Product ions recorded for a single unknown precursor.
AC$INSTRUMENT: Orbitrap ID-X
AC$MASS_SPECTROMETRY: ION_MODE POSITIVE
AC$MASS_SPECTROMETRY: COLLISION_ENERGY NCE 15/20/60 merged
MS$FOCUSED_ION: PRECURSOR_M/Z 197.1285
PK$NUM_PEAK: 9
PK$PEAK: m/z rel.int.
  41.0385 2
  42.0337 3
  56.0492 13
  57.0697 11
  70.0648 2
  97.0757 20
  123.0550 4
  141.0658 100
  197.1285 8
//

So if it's [M+H]+, the molecule itself is 197.1285 - 1.0073 = 196.1212 Da.
Got 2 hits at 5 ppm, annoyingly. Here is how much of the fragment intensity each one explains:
C10H16N2O2 +0.2 ppm, 100%
C5H17ClN6 +4.6 ppm, 10%
Scoring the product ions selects C10H16N2O2 (mass error +0.2 ppm, RDBE 4).
My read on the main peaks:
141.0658 C6H9N2O2+, loss of butene (C4H8)
123.0550 C6H7N2O+, loss of C4H10O
97.0757 C5H9N2+, loss of C5H8O2
57.0697 C4H9+, loss of C6H8N2O2; butyl cation
Substructures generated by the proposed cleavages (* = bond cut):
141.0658 *n1nc(C)c(C(=O)O)c1C
123.0550 *C(=O)c1c(C)nn(*)c1C
97.0757 *c1c(C)nn(*)c1C
57.0697 *C(C)(C)C
Record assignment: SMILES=Cc1nn(C(C)(C)C)c(C)c1C(=O)O; formula=C10H16N2O2
